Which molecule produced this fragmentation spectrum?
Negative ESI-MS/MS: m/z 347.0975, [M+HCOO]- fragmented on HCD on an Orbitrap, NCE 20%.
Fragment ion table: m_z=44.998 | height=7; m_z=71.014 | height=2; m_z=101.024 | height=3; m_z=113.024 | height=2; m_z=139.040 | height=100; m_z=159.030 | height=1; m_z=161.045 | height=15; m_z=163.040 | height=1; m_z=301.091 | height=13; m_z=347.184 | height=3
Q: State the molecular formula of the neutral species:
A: C13H18O8
Q: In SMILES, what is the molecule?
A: c1(OC)cc(O)cc(OC2OC(CO)C(O)C(O)C2O)c1
Q: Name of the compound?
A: 3-methoxy-5-hydroxyphenol-1-O-beta-d-glucopyranoside
